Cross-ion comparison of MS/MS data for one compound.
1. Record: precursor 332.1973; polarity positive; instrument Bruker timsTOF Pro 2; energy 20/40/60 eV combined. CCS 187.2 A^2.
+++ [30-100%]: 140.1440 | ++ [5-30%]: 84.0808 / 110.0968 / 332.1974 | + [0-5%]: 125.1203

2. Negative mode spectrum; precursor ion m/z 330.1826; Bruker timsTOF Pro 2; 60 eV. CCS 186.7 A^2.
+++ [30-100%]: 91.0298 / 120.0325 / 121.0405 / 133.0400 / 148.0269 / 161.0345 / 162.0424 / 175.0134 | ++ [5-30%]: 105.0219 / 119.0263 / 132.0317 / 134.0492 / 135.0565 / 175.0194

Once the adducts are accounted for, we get 331.1900 from 332.1973 as [M+H]+; 331.1899 from 330.1826 as [M-H]-.
Question: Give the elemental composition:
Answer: C18H25N3O3
Question: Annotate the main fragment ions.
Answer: from the [M-H]- precursor, 162.0424 C8H6N2O2-, 148.0269 C7H4N2O2-, 133.0400 C7H5N2O-, 121.0405 C6H5N2O-, 120.0325 C6H4N2O-
Question: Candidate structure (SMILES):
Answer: CC(C)C(C(=O)Nc1ccc2c(c1)NC(=O)CO2)N1CCCCC1
